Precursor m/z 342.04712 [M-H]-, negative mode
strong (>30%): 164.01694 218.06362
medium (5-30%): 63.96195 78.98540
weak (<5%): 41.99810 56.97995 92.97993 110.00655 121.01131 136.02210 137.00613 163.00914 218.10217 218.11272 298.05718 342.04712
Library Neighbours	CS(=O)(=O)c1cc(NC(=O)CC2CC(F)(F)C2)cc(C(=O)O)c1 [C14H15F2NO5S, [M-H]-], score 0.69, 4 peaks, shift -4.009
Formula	C14H17NO5S2
Fragments	218.06362 C12H12NOS-; 164.01694 C8H6NOS-; 78.98540 CH3O2S-
Smiles	CS(=O)(=O)c1ccc(CNC(=O)C2(C(=O)O)CC=CCC2)s1
Instrument	Orbitrap ID-X
Collision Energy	NCE 15/20/60 merged
